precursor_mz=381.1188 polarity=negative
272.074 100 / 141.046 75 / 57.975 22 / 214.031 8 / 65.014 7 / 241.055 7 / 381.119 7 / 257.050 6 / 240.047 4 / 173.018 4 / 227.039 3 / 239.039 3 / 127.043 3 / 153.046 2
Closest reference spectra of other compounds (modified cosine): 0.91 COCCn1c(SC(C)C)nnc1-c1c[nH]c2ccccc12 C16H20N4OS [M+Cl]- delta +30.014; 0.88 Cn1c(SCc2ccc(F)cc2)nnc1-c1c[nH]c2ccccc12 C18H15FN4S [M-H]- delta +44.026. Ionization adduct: [M-H]-. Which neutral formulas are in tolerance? C11H23Cl2F3N6O (-0.5 ppm), C20H19FN4OS (-0.7 ppm), C18H21F2N2O3P (+0.8 ppm), C12H23FN6O3S2 (+1.0 ppm); 66 CHNOPSFCl formulas within 5 ppm. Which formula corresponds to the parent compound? C20H19FN4OS. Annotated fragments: 272.074 C13H12N4OS-; 257.050 C12H9N4OS-; 241.055 C12H9N4S-; 227.039 C11H7N4S-. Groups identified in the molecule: methoxy, thioether, benzene ring, indole, aryl fluoride. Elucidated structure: COCCn1c(SCc2ccccc2F)nnc1-c1c[nH]c2ccccc12. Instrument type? Orbitrap ID-X, MSn scans merged into one pseudo-MS2. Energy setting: NCE 15/20/40/60 merged.
